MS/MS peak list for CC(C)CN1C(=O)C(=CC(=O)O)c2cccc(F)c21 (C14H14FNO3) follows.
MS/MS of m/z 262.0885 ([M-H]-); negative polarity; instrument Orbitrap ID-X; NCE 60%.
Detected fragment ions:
#mz	Rel. Int.
134.0407	100
147.0485	60
148.0563	75
